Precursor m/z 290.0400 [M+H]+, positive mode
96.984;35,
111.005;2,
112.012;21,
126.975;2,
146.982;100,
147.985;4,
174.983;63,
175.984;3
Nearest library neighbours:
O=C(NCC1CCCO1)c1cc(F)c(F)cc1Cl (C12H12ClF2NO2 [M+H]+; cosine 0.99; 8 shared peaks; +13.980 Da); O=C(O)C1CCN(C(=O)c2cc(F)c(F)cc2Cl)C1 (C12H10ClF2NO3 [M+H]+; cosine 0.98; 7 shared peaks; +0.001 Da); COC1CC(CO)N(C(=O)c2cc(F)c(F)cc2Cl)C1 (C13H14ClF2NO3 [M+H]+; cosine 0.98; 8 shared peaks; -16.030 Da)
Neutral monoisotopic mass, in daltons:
289.0317
Candidate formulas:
C12H10ClF2NO3 (+3.4 ppm), C8H9ClFN7S (+5.0 ppm), C8H14F2NO4PS (-7.6 ppm), C14H9FNO3P (+8.0 ppm); 46 CHNOPSFCl formulas within 10 ppm
Predicted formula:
C12H10ClF2NO3
Elemental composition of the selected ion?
C12H11ClF2NO3+
Please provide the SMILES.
O=C(O)C1CCCN1C(=O)c1cc(F)c(F)cc1Cl
MS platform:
Bruker timsTOF Pro 2
CE:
60 eV
CCS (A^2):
155.2
